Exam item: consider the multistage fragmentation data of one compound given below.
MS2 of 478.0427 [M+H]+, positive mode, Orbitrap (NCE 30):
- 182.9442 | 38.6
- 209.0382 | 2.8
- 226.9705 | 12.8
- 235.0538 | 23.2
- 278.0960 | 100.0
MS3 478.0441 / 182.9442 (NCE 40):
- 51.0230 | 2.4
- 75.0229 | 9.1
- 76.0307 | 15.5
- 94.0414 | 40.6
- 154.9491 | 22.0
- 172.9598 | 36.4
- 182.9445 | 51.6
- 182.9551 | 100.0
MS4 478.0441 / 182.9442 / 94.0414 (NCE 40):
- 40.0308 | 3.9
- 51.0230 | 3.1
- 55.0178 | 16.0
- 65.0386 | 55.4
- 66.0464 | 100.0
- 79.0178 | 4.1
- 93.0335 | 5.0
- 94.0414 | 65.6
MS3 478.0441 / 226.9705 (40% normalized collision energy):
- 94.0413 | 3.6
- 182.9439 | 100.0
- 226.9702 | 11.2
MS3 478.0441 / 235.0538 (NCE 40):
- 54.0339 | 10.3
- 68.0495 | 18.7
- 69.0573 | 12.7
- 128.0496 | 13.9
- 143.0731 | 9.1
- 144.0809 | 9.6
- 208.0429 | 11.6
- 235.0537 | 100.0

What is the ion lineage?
C20H21BrN3O4S+, minus C13H17N3O3S gives C7H4BrO+
C20H21BrN3O4S+, minus C11H13N3O2S gives C9H8BrO2+
C20H21BrN3O4S+, minus C9H10BrNO2 gives C11H11N2O2S+
Determine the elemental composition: C20H20BrN3O4S
What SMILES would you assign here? O=S1(=O)N=C(N2CCN(CCOC(=O)c3ccccc3Br)CC2)c2ccccc21
